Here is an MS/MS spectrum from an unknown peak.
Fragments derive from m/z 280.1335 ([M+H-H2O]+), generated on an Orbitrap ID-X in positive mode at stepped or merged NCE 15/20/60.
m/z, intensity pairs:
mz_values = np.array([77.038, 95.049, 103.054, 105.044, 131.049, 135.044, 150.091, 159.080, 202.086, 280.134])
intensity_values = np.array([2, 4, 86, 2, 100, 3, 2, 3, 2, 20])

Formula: C18H19NO3
Class: Cinnamic acid amides
Smiles: COc1ccc(C(O)CNC(=O)C=Cc2ccccc2)cc1
Name: (-)-aegeline
